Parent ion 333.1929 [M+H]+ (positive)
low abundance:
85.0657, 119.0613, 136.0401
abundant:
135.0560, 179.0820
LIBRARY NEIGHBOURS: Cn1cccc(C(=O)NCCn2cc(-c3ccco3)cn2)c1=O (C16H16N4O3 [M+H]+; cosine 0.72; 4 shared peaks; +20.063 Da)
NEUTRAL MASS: 332.1848
CANDIDATE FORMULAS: C9H26ClFN8O2 (+1.5 ppm), C17H24N4O3 (+2.4 ppm), C16H28O7 (+6.4 ppm), C15H23F3N4O (+9.7 ppm), C22H24N2O (-9.8 ppm); 25 CHNOPSFCl formulas within 10 ppm
FORMULA: C17H24N4O3
NAME: rac-(5R,7S)-N-(2-cyanoethyl)-5,7-dimethyl-N-(oxan-4-yl)-1H,4H,5H,7H-pyrano[3,4-c]pyrazole-3-carboxamide
SMILES: CC1Cc2c(C(=O)N(CCC#N)C3CCOCC3)n[nH]c2C(C)O1
INSTRUMENT: Bruker timsTOF Pro 2
COLLISION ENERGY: 40 eV
CCS: 181.5
